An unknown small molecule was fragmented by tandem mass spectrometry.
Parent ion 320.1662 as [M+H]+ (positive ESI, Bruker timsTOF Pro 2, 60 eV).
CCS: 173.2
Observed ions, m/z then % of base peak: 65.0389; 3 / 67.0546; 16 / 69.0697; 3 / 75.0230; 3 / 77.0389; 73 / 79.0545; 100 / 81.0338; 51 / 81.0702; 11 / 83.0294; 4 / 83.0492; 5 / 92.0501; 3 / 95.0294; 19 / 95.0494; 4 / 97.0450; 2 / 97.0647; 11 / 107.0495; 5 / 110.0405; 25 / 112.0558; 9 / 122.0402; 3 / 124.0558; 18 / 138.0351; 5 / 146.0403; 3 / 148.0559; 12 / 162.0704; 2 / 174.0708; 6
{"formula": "C18H22FNO3", "smiles": "O=C(C1CC2CCC1O2)N(c1cccc(F)c1)C1CCOCC1"}
